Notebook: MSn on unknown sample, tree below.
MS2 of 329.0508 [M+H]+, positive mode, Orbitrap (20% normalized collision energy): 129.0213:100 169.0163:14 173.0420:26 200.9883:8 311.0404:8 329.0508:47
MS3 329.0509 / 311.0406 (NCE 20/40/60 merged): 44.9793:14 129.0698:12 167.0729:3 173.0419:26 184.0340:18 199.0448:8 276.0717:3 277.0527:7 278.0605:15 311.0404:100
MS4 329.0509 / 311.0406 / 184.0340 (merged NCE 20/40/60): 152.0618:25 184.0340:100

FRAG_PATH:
C17H14ClN2OS+, minus H2O gives C17H12ClN2S+, minus C5H4ClN2 gives C12H8S+
Q: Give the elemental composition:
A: C17H13ClN2OS
Q: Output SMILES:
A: c1cccc2ccc(SCC(=O)Nc3ccc(Cl)cn3)cc12
